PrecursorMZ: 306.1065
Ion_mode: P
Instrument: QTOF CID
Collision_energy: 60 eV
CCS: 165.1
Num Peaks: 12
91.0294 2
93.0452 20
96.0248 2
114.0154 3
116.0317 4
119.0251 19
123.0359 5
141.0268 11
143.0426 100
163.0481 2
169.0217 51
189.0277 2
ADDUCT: [M+H]+
FORMULA: C12H14F3N3O3
SMILES: O=C(Nc1ccc(C(F)(F)F)nc1)NC1(CO)CCOC1
